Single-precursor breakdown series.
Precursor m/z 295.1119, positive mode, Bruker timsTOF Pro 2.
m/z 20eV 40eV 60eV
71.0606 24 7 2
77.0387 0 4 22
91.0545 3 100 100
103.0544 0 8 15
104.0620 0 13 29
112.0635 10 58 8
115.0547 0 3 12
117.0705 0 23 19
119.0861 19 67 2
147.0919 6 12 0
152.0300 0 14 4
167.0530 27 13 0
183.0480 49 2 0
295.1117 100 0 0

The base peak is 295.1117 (C14H19N2O3S+) when the collision energy is low and 91.0545 (C7H7+) when it is high.
Which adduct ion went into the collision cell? [M+H]+. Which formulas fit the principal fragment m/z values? 183.0480 C9H11O2S+; 167.0530 C9H11OS+; 152.0300 C8H8OS+; 119.0861 C9H11+; 117.0705 C9H9+; 112.0635 C5H8N2O+; 104.0620 C8H8+; 103.0544 C8H7+. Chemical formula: C14H18N2O3S. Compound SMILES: CCc1noc(CS(=O)(=O)c2ccc(C(C)C)cc2)n1. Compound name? 3-ethyl-5-{[4-(propan-2-yl)benzenesulfonyl]methyl}-1,2,4-oxadiazole.
